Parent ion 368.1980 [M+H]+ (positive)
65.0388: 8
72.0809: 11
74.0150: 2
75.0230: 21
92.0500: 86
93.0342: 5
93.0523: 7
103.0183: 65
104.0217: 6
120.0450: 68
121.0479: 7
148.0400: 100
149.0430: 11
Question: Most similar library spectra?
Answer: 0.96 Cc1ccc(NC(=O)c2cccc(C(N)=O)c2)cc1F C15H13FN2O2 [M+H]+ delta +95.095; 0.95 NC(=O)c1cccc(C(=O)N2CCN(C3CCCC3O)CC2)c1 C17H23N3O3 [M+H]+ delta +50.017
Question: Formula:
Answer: C21H25N3O3
Question: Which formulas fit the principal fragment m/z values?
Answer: 148.0400 C8H6NO2+; 120.0450 C7H6NO+; 103.0183 C7H3O+; 92.0500 C6H6N+; 75.0230 C6H3+
Question: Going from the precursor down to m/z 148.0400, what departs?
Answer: C13H20N2O
Question: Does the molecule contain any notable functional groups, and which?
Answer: amide; methoxy; tertiary amine; benzene ring; pyrrolidine
Question: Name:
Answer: N1-[2-(3-methoxyphenyl)-2-(pyrrolidin-1-yl)ethyl]benzene-1,3-dicarboxamide
Question: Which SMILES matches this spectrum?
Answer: O=C(N)c1cccc(C(=O)NCC(c2cccc(OC)c2)N2CCCC2)c1
Question: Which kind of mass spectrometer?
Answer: Bruker timsTOF Pro 2
Question: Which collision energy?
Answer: 60 eV
Question: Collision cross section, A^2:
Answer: 193.4
